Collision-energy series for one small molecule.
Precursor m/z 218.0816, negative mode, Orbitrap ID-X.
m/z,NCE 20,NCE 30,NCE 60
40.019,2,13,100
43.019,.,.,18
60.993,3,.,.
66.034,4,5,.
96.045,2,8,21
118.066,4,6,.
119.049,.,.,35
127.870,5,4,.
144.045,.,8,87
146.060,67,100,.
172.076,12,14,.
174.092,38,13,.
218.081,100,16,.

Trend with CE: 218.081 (C12H12NO3-) dominant early, 40.019 (C2H2N-) dominant late.
ADDUCT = [M-H]-
FRAGMENTS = 174.092 C11H12NO-; 172.076 C11H10NO-; 146.060 C9H8NO-; 144.045 C9H6NO-; 96.045 C5H6NO-; 43.019 C2H3O-; 40.019 C2H2N-
FORMULA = C12H13NO3
SMILES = O=C(O)C1CCCN1C(=O)c1ccccc1
